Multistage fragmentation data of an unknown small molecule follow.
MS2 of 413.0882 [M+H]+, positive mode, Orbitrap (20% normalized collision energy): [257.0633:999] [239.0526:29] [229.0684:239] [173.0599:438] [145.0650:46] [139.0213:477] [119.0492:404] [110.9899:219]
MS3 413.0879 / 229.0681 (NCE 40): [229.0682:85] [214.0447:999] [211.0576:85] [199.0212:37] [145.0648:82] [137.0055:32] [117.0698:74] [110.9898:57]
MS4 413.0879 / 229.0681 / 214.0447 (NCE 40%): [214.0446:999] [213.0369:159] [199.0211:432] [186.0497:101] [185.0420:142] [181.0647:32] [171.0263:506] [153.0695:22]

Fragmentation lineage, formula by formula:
C22H21O4S2+, minus C8H8O3S gives C14H13OS+, minus CH3 gives C13H10OS+
Formula	C22H20O4S2
Smiles	Cc1ccc(C(=O)C(CC(=O)c2ccsc2)S(=O)(=O)c2ccc(C)cc2)cc1
